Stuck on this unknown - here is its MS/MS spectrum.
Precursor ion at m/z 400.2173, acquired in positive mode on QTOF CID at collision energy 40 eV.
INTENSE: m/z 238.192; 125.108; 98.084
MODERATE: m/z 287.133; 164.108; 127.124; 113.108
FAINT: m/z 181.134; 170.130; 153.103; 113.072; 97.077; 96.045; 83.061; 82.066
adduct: [M+H]+
formula: C21H29N5OS
groups: amide, tertiary amine, benzene ring, piperazine
smiles: CC(C(=O)NC1CCCC1)N1CCN(Cc2nnc(-c3ccccc3)s2)CC1
